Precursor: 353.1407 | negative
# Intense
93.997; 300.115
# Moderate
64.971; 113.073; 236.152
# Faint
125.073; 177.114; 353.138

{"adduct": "[M-H]-", "neutral_mass": "354.1474", "formula": "C14H22N6O3S", "smiles": "Cc1cc(N2CCCC(NS(=O)(=O)N(C)CCC#N)C2=O)n(C)n1", "instrument": "Bruker timsTOF Pro 2", "collision_energy": "20 eV", "ccs": "183.6"}
